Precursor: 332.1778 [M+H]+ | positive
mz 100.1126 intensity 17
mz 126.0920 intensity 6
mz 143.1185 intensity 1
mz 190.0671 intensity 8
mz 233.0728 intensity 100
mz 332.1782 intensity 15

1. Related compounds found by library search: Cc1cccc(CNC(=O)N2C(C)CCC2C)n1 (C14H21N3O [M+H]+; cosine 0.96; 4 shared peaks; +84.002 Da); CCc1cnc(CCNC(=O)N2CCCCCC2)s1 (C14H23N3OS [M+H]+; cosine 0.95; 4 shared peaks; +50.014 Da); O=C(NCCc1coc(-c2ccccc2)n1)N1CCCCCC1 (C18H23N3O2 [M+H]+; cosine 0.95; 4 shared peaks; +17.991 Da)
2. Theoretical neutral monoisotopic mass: 331.1696
3. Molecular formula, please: C18H22FN3O2
4. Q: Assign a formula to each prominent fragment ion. 233.0728 C12H10FN2O2+; 190.0671 C11H9FNO+; 126.0920 C7H12NO+; 100.1126 C6H14N+
5. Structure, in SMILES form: CC1CCCN(C(=O)NCCc2coc(-c3ccc(F)cc3)n2)C1
6. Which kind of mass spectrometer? Bruker timsTOF Pro 2
7. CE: 20 eV
8. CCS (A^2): 178.6
